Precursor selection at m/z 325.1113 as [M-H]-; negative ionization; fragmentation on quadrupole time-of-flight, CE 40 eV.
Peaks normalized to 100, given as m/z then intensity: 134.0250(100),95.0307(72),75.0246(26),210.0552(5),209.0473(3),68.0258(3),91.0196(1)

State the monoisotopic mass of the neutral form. 326.1179. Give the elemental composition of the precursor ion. C17H14FN4O2-. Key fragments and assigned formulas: 210.0552 C13H8NO2-; 134.0250 C7H4NO2-; 95.0307 C6H4F-. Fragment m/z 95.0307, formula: C6H4F-. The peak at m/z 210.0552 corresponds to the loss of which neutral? C4H6FN3. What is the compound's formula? C17H15FN4O2. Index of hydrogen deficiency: 12. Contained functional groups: amide, benzene ring, aryl fluoride. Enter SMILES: O=C(Nc1cccc(OCCn2cncn2)c1)c1ccccc1F.
